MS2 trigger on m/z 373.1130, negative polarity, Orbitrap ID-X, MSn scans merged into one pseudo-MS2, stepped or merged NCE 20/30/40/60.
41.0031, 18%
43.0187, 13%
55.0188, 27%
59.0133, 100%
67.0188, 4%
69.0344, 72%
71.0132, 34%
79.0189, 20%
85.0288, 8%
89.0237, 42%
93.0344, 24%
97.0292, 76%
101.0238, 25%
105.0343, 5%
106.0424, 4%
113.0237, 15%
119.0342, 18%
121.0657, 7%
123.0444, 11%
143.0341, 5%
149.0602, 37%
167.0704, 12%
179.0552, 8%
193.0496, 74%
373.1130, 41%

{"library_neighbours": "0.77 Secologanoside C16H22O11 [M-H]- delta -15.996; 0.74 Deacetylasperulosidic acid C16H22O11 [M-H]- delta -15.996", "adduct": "[M-H]-", "neutral_mass": "374.1213", "formula": "C16H22O10", "class": "Organic oxygen compounds / Organooxygen compounds", "np_class": "Terpenoids / Monoterpenoids", "smiles": "C=CC1C(OC2OC(CO)C(O)C(O)C2O)OC=C2C(=O)OC(O)CC21", "name": "Secologanic acid", "reported_from": "Sinoadina racemosa"}
